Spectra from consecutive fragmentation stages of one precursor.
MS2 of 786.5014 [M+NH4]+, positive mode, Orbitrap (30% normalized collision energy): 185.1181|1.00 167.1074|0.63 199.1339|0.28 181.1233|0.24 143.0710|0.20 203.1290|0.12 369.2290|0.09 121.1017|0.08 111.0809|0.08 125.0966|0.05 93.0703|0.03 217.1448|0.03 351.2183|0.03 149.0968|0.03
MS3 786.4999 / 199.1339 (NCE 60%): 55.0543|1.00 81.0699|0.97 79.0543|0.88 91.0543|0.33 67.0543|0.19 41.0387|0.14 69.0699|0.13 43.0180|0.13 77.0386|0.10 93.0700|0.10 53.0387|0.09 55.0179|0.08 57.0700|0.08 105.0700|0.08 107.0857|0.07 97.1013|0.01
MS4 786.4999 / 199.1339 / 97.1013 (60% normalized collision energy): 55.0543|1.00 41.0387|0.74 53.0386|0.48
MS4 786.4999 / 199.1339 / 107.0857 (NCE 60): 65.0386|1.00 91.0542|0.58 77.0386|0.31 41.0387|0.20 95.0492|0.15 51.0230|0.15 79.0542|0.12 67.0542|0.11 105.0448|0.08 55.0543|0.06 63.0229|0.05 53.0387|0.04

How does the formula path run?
C41H72NO13+, minus C30H53NO10 gives C11H19O3+, minus C4H6O3 gives C7H13+
C41H72NO13+, minus C30H53NO10 gives C11H19O3+, minus C3H8O3 gives C8H11+
Question: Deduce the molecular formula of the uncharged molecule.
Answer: C41H68O13
Question: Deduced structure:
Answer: CCC(O)CC1CCC(C(C)C(=O)OC(C)CC2CCC(C(C)C(=O)OC(C)CC3CCC(C(C)C(=O)OC(C)CC4CCC(C(C)C(=O)O)O4)O3)O2)O1
